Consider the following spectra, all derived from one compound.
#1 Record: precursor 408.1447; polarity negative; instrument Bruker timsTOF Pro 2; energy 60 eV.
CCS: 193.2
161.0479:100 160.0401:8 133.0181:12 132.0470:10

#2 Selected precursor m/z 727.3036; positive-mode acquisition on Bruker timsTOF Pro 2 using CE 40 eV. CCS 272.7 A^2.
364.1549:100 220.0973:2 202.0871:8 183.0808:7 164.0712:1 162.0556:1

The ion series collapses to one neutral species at 363.1465 from 408.1447 as [M+HCOO]-; 363.1482 from 727.3036 as [2M+H]+.
{"formula": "C22H21NO4", "fragments": "from the [M+HCOO]- precursor, 161.0479 C9H7NO2-; 160.0401 C9H6NO2-; 133.0181 C7H3NO2-; 132.0470 C8H6NO-", "smiles": "O(CC(O)COc1ccc2ccccc2c1)c1ccc2c(c1)CCC(=O)N2"}
